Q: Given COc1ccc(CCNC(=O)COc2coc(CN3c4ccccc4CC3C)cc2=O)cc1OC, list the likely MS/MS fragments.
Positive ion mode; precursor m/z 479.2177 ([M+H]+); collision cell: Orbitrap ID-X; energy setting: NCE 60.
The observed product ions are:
53.0386 ... 0.13 C4H5+
55.0543 ... 0.17 C4H7+
81.0335 ... 0.19 C5H5O+
83.0491 ... 0.23 C5H7O+
109.0285 ... 0.32 C6H5O2+
111.0441 ... 0.58 C6H7O2+
118.0652 ... 0.20 C8H8N+
132.0809 ... 0.24 C9H10N+
138.0313 ... 0.18 C7H6O3+
139.0391 ... 0.31 C7H7O3+
144.0810 ... 0.17 C10H10N+
146.0966 ... 1.00 C10H12N+
157.0888 ... 0.27 C11H11N+
170.0967 ... 0.49 C12H12N+
184.1124 ... 0.11 C13H14N+
212.1073 ... 0.18 C14H14NO+
